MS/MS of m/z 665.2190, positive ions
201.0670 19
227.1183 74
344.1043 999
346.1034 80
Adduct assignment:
[2M+Na]+
Candidate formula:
C15H19N3O3S
Product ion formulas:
227.1183 C14H15N2O+
Suggested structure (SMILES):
CNS(=O)(=O)CC1CCCN1C(=O)c1cc2ccccc2[nH]1
Instrument:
Bruker timsTOF Pro 2
Energy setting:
20/40/60 eV combined
Collision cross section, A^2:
239.5
